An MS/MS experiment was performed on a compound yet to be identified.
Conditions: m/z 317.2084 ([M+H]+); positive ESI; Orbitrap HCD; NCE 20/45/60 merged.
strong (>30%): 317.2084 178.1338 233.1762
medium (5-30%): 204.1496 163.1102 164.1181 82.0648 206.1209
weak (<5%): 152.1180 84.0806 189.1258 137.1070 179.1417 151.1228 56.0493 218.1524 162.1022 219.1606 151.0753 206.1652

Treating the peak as [M+H]+ leaves a neutral of 317.2084 - 1.0073 = 316.2011 Da.
Even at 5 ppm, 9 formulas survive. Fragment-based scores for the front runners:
C16H24N6O -0.1 ppm, 96%
C18H27F3O -0.9 ppm, 13%
C8H26ClFN10 -1.0 ppm, 37%
C13H25FN6O2 -3.7 ppm, 59%
C11H24F4N6 +4.0 ppm, 27%
Scoring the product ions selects C16H24N6O (mass error -0.1 ppm, RDBE 8).
Sub-formulas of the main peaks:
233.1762 C13H21N4+, loss of C3H4N2O
204.1496 C12H18N3+, loss of C4H7N3O
189.1258 C11H15N3+, loss of C5H10N3O
178.1338 C10H16N3+, loss of C6H9N3O
164.1181 C9H14N3+, loss of C7H11N3O
163.1102 C9H13N3+, loss of C7H12N3O
152.1180 C8H14N3+, loss of C8H11N3O
84.0806 C5H10N+, loss of C11H15N5O
82.0648 C5H8N+, loss of C11H17N5O
Give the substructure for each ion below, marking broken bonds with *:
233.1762 *CN1CCN(c2cc(C(C)(C)C)ncn2)CC1
204.1496 *CCN(CC*)c1cc(C(C)(C)C)ncn1
152.1180 *N(*)c1cc(C(C)(C)C)ncn1
Final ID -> Cc1noc(CN2CCN(c3cc(C(C)(C)C)ncn3)CC2)n1 | C16H24N6O
